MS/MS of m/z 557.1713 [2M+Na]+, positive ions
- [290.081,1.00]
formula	C13H14FNO4
instrument	Bruker timsTOF Pro 2
collision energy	40 eV
ccs	220.6
